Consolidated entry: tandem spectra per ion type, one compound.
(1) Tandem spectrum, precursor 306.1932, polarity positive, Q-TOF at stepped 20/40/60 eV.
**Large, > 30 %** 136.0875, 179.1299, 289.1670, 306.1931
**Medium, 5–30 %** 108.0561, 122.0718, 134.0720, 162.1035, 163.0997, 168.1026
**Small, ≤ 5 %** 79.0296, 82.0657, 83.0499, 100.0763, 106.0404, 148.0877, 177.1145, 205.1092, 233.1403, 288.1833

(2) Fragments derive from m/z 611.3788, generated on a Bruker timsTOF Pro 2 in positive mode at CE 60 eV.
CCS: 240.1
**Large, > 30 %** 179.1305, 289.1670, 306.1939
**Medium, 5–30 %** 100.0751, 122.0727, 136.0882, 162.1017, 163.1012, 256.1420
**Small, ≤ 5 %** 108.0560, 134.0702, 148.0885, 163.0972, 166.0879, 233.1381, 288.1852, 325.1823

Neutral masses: 305.1859 from 306.1932 as [M+H]+, 305.1858 from 611.3788 as [2M+H]+.
Top-ranked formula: C15H23N5O2
For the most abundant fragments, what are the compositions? from the [M+H]+ precursor, 289.1670 C15H21N4O2+; 179.1299 C9H15N4+; 136.0875 C7H10N3+; 122.0718 C6H8N3+; 108.0561 C5H6N3+
Compound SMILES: NCC1CCC(C(=O)N2CCCN(c3ncccn3)CC2)O1
Any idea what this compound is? 1-[(2R,5S)-5-[4-(pyrimidin-2-yl)-1,4-diazepane-1-carbonyl]oxolan-2-yl]methanamine
